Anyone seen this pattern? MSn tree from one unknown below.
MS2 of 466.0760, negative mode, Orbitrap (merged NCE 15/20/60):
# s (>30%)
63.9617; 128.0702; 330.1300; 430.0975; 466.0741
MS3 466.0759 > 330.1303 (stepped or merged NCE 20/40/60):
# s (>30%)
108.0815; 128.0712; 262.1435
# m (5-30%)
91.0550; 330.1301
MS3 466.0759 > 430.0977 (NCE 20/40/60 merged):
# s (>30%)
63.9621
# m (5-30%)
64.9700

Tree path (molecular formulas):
C21H22Cl2N3O3S- -(ClH)-> C21H21ClN3O3S-
adduct	[M+Cl]-
formula	C21H22ClN3O3S
class	Benzene and substituted derivatives / Sulfanilides
smiles	O=C(NCCc1c[nH]c2ccccc12)c1ccc(Cl)c(N2CCCCS2(=O)=O)c1
